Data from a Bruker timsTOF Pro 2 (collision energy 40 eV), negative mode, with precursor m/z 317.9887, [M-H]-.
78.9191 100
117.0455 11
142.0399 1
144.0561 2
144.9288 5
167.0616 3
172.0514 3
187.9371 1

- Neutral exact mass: 318.9956
- Formula: C13H10BrN3O2
- Annotated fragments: 172.0514 C9H6N3O-, 144.9288 C4H2BrO-, 117.0455 C7H5N2-, 78.9191 Br-
- Neutral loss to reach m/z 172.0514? C4H3BrO
- What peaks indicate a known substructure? 78.9191 = bromide
- Structure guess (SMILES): C(NC(=O)c1ccoc1Br)c1nc2ccccc2[nH]1
